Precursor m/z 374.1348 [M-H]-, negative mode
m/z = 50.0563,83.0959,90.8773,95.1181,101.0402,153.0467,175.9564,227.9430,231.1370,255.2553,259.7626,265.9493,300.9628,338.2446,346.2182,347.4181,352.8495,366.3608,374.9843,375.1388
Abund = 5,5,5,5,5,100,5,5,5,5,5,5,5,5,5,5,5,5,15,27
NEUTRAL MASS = 375.1417
CANDIDATE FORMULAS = C12H22FN9S2 (-0.8 ppm), C19H22FN3O2S (+1.1 ppm), C13H29NO7S2 (+9.4 ppm); 98 CHNOPSFCl formulas within 10 ppm
FORMULA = C19H22FN3O2S
PRECURSOR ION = C19H21FN3O2S-
GROUPS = urea, benzene ring, thiazole, aryl fluoride
SMILES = O=C(Nc1nc2c(s1)CCCC2)NC1(c2cccc(F)c2)CCOCC1
INSTRUMENT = Bruker timsTOF Pro 2
COLLISION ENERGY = 20 eV
CCS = 218.0
